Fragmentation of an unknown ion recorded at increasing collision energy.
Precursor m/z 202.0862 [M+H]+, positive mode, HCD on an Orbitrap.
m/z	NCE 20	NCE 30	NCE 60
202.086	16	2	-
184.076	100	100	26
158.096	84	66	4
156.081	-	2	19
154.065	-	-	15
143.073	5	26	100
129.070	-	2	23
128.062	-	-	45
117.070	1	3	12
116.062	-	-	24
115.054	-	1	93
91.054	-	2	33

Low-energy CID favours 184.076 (C12H10NO+), whereas high-energy CID favours 143.073 (C10H9N+).
- From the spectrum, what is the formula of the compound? C12H11NO2
- Structure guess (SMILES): Cn1ccc(C(=O)O)c1-c1ccccc1
